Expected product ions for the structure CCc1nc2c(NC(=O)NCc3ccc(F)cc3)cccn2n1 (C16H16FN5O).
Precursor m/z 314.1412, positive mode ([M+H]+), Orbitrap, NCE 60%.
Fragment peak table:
abundant (30-100%) | 189.077 [C9H9N4O+] / 109.045 [C7H6F+]
less abundant (5-30%) | 174.054 [C8H6N4O+] / 163.098 [C8H11N4+] / 161.046 [C7H5N4O+]
low abundance (0-5%) | 148.074 [C7H8N4+] / 108.056 / 81.045
